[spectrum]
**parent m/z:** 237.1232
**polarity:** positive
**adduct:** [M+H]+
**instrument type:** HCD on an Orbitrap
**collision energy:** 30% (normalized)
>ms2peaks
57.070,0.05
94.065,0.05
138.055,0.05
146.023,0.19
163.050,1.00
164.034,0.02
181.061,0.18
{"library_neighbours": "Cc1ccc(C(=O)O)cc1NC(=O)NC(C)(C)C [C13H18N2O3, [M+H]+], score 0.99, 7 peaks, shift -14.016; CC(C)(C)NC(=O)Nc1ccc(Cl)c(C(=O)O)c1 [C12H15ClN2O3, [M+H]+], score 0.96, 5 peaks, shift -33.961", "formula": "C12H16N2O3", "precursor_ion": "C12H17N2O3+", "neutral_losses": "C4H8 (butene) to 181.061", "smiles": "CC(C)(C)NC(=O)Nc1cccc(C(=O)O)c1"}
